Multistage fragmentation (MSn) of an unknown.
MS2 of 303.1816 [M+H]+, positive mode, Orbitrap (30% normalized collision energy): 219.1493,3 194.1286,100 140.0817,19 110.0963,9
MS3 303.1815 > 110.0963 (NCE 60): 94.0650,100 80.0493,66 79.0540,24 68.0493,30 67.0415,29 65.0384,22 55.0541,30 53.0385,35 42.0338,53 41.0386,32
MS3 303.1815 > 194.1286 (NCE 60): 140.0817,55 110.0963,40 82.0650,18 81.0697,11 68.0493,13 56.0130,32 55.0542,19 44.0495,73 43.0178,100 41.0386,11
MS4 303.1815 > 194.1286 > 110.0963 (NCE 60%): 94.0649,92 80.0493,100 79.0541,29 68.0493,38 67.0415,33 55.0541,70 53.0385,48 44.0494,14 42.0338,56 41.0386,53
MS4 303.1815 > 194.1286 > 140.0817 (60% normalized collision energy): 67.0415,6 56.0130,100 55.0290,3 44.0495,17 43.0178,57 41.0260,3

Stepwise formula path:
C16H23N4O2+ -(C9H11N3O2)-> C7H12N+
C16H23N4O2+ -(C6H7NO)-> C10H16N3O+ -(C3H4N2O)-> C7H12N+
C16H23N4O2+ -(C6H7NO)-> C10H16N3O+ -(C4H6)-> C6H10N3O+
Assigned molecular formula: C16H22N4O2. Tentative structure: c1(CN2CCCC(COc3cccc(C)n3)C2)noc(C)n1.
